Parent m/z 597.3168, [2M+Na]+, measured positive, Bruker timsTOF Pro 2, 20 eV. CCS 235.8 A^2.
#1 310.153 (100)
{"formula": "C16H21N3O2", "fragments": "310.153 C16H21N3NaO2+"}
